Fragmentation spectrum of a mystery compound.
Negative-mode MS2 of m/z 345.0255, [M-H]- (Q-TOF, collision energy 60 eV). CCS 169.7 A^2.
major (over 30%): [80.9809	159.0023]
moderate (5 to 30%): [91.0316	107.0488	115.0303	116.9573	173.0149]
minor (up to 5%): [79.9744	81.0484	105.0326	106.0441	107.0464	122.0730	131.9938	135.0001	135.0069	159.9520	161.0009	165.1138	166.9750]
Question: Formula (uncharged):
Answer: C12H15ClN4O2S2
Question: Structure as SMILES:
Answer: CN1CCN(S(=O)(=O)c2ccc(Cl)s2)CC1c1ncc[nH]1
